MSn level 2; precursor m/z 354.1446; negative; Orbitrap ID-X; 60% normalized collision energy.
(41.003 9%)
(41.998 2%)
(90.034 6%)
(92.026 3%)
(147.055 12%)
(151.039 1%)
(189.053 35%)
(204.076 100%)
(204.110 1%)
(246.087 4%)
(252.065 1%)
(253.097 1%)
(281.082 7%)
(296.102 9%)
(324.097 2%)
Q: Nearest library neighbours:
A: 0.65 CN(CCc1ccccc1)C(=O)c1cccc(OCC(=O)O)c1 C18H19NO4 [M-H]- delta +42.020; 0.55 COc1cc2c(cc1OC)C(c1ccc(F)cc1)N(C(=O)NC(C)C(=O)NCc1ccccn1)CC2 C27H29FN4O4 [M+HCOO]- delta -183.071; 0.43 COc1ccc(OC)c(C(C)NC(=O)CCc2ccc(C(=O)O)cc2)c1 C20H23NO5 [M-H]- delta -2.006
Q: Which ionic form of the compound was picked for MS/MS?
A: [M-H]-
Q: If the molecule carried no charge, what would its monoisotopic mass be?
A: 355.1532
Q: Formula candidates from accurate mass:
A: C13H22N7O3P (-0.8 ppm), C9H22ClF4N7O (+2.3 ppm), C13H26ClN3O6 (+2.4 ppm), C19H21N3O4 (-3.7 ppm); 31 CHNOPSFCl formulas within 5 ppm
Q: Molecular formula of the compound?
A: C19H21N3O4
Q: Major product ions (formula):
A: 204.076 C10H10N3O2-, 189.053 C9H7N3O2-, 41.003 C2HO-
Q: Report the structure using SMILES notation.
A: COc1ccc(C2=C(C(C)=O)C(C)Nc3c2c(=O)n(C)c(=O)n3C)cc1
